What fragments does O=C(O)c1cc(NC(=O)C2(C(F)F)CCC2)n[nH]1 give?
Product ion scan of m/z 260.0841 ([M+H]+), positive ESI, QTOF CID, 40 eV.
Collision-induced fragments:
mz: 136.0144 85.0454 224.0633 242.0745 105.0511 81.0089 77.0205 146.0608 196.0322 194.0363 174.0663 113.0400 128.0493 214.0430 120.0205 118.0657
Abundance: 100 26 21 14 12 11 9 6 6 5 5 5 4 4 4 3
ann: [C5H2N3O2+] [C5H6F+] [C10H8F2N3O+] [C10H10F2N3O2+] [C5H7F2+] [C3HN2O+] [C3H3F2+] - [C8H4F2N3O+] [C8H5FN3O2+] [C9H8N3O+] [C6H6FO+] - [C8H6F2N3O2+] - -
Collision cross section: 157.1
